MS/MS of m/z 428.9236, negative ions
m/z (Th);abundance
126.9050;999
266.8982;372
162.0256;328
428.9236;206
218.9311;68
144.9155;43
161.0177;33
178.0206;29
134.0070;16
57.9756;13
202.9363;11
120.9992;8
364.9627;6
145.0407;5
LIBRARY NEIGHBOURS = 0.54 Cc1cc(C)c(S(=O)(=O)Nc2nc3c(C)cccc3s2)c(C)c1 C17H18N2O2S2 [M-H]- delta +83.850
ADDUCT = [M-H]-
FORMULA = C14H11IN2O2S2
SMILES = c1(I)ccc(S(=O)(=O)Nc2nc3c(C)cccc3s2)cc1
INSTRUMENT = Orbitrap ID-X, MSn scans merged into one pseudo-MS2
COLLISION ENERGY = merged NCE 20/40/45/60
